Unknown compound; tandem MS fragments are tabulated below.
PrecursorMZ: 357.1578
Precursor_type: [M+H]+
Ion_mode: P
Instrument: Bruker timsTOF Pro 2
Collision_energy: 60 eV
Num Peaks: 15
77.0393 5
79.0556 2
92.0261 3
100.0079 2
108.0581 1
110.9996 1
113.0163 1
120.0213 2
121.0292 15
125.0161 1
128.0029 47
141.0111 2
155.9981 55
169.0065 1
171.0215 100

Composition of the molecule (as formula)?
C17H25ClN2O4
Annotated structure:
CCOc1c(Cl)cc(CN2CCCC2(COC)C(N)=O)cc1OC
